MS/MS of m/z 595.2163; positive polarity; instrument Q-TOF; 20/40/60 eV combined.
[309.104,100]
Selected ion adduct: [2M+Na]+
Provide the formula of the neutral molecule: C16H18N2OS
